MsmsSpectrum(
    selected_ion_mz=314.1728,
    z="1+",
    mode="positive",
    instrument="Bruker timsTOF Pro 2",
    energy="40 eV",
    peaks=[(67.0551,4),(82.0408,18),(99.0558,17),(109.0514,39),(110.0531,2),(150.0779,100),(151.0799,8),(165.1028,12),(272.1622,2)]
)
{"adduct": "[M+H]+", "neutral_mass": "313.1651", "precursor_ion": "C15H20N7O+", "fragments": "165.1028 C9H13N2O+, 150.0779 C6H8N5+, 99.0558 C4H7N2O+, 67.0551 C5H7+", "formula": "C15H19N7O", "rdbe": "10", "groups": "aniline nitrogen", "smiles": "Cc1nnc(CC2CCC(Nc3nccn4c(C)nnc34)C2)o1"}
